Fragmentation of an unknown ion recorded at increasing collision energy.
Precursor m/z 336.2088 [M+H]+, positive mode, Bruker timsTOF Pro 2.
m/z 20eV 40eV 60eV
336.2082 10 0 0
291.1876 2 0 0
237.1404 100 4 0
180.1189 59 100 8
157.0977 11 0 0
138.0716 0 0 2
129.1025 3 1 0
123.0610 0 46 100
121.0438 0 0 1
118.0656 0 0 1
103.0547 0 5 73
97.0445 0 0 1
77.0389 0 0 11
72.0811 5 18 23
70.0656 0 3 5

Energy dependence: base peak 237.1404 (C13H18FN2O+) at low CE -> 123.0610 (C8H8F+) at high CE.
- Elemental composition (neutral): C18H26FN3O2
- Write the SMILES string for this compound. c1ccc(F)cc1CCN(C(=O)CNC(=O)C(N)C(C)C)C1CC1
